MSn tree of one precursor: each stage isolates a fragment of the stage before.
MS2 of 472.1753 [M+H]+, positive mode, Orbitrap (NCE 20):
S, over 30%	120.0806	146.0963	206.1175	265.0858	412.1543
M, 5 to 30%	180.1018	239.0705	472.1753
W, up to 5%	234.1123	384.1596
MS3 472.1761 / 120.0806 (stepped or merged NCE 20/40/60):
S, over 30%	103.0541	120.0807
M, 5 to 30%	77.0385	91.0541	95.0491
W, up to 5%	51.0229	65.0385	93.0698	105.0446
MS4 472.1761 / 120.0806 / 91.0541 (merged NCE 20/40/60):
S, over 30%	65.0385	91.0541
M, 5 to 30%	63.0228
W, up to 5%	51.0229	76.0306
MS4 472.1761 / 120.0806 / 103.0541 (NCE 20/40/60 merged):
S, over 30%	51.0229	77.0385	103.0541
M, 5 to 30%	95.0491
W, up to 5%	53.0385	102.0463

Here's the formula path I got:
C28H26NO6+, minus C20H16O6 gives C8H10N+, minus CH3N gives C7H7+
C28H26NO6+, minus C20H16O6 gives C8H10N+, minus H3N gives C8H7+
1. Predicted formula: C28H25NO6
2. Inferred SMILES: COC(=O)C(Cc1ccccc1)NC(=O)C(C)Oc1ccc2c(-c3ccccc3)cc(=O)oc2c1
3. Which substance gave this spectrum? EiM07-19709
